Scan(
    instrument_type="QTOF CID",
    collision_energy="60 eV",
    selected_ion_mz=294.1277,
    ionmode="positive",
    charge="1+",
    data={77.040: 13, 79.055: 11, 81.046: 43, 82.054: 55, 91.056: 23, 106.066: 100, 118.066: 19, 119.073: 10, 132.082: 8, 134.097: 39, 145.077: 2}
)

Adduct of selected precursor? [M+H]+
Mass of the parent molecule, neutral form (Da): 293.1198
Ion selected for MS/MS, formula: C14H20N3O2S+
Identify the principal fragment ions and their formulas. 106.066 C7H8N+, 82.054 C4H6N2+, 81.046 C4H5N2+
Peak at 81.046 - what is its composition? C4H5N2+
Neutral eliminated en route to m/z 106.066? C7H12N2O2S
Fingerprint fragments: 77.040 = phenyl
What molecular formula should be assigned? C14H19N3O2S
How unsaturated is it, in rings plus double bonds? 7
Can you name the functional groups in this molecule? aniline nitrogen; sulfonamide; benzene ring; pyrazole
Candidate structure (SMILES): Cc1ccccc1N(C(C)C)S(=O)(=O)c1cnn(C)c1
